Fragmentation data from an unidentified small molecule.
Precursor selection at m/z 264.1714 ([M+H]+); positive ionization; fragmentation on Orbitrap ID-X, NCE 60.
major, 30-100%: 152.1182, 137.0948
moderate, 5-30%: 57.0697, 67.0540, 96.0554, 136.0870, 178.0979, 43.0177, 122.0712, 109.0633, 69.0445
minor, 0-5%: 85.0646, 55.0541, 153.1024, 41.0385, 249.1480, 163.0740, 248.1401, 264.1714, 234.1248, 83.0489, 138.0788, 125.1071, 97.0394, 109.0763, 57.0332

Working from [M+H]+: M = 264.1714 - 1.0073 = 263.1641 Da.
5 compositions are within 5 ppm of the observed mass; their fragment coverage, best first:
C14H21N3O2 +2.8 ppm, 21%
C7H21N9S +0.2 ppm, 10%
C11H22FN3O3 -1.5 ppm, 10%
C12H26NO3P -3.4 ppm, 10%
The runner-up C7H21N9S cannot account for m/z 178.0979, which C14H21N3O2 explains as C9H12N3O+.
Selected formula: C14H21N3O2 (error +2.8 ppm, RDBE 6).
Explained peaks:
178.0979 C9H12N3O+, loss of C5H10O
152.1182 C8H14N3+, loss of C6H8O2
137.0948 C7H11N3+, loss of C7H11O2
136.0870 C7H10N3+, loss of C7H12O2
122.0712 C6H8N3+, loss of C8H14O2
96.0554 C4H6N3+, loss of C10H16O2
67.0540 C5H7+, loss of C9H15N3O2
57.0697 C4H9+, loss of C10H13N3O2; butyl cation
43.0177 C2H3O+, loss of C12H19N3O
Annotation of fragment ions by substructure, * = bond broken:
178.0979 *C(=O)Nc1cnc(C(C)(C)C)nc1
152.1182 *Nc1cnc(C(C)(C)C)nc1
96.0554 *Nc1cnc(*)nc1
57.0697 *C(C)(C)C
The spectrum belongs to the C14H21N3O2 compound CC(C)(C)c1ncc(NC(=O)C2CCOCC2)cn1.
